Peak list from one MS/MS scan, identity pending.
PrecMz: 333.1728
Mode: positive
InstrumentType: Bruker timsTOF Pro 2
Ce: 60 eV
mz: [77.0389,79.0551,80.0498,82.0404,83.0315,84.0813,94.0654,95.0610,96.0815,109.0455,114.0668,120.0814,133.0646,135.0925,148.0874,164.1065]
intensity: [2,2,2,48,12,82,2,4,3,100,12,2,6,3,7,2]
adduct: [M+H]+
neutral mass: 332.1649
fragments: 148.0874 C8H10N3+; 114.0668 C4H8N3O+; 109.0455 C7H6F+; 84.0813 C5H10N+; 82.0404 C3H4N3+
formula: C17H21FN4O2
groups: amide; methoxy; benzene ring; piperidine; aryl fluoride
smiles: COCc1n[nH]c(C2CCCCN2C(=O)Cc2ccccc2F)n1
